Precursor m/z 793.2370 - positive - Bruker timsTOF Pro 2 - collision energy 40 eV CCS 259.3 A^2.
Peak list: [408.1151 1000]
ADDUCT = [2M+Na]+
FORMULA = C17H18F3N3O4
RDBE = 9
